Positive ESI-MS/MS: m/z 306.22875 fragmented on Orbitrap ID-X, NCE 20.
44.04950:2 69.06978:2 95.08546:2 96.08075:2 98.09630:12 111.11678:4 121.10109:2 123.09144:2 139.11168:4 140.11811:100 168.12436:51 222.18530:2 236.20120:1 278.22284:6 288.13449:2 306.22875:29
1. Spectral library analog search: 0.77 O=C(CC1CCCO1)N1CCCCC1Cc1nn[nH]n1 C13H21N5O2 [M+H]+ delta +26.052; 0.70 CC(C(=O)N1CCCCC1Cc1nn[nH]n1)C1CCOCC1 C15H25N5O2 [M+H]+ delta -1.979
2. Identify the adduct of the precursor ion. [M+H]+
3. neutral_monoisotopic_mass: 305.2216
4. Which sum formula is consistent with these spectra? C16H27N5O
5. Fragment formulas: 168.12436 C7H14N5+; 139.11168 C9H15O+; 111.11678 C8H15+; 98.09630 C6H12N+
6. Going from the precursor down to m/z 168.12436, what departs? C9H14O
7. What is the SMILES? CC1CCCCC1CC(=O)N1CCCC(Cc2nn[nH]n2)C1
